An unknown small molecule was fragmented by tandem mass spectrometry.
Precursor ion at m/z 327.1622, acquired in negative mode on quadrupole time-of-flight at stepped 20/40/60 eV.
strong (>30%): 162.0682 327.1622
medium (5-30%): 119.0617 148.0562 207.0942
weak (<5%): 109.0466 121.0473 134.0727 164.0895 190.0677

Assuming [M-H]-, subtracting the adduct gives 327.1622 + 1.0073 = 328.1695 Da for the neutral.
Of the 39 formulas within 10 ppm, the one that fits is C18H21FN4O (-1.4 ppm, RDBE 10).
Diagnostic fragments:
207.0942 C11H12FN2O-, loss of C7H8N2
162.0682 C8H8N3O-, loss of C10H12FN
148.0562 C9H7FN-, loss of C9H13N3O
119.0617 C7H7N2-, loss of C11H13FN2O
Matched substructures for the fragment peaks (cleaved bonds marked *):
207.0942 *NC(=O)N1CCc2cc(F)ccc2C1C
162.0682 *C(=O)NC1CCc2cn[nH]c2C1
148.0562 *C1c2ccc(F)cc2CCN1*
119.0617 *C1CCc2cn[nH]c2C1
The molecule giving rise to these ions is CC1c2ccc(F)cc2CCN1C(=O)NC1CCc2cn[nH]c2C1 (C18H21FN4O).
